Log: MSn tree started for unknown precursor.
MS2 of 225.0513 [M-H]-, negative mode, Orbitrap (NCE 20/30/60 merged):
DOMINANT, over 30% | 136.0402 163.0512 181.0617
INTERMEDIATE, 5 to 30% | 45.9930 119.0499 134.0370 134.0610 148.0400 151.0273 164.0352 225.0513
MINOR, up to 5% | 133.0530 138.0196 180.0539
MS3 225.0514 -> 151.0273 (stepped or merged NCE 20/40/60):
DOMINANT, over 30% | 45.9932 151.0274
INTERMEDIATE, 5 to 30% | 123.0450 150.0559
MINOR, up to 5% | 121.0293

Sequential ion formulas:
C9H9N2O5- -(C2H4NO2)-> C7H5NO3-
Elemental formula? C9H10N2O5
Q: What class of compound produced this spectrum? Carboxylic acids and derivatives / Amino acids, peptides, and analogues
Library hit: 3-Nitro-L-tyrosine
Propose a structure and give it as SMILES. NC(Cc1ccc(O)c([N+](=O)[O-])c1)C(=O)O
